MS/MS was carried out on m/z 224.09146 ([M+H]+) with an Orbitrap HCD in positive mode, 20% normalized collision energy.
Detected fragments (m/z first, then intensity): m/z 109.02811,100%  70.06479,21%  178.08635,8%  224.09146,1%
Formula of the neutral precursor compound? C11H13NO4. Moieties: carboxylic acid, amide, furan. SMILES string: Cc1occc1C(=O)NC1(C(=O)O)CCC1.
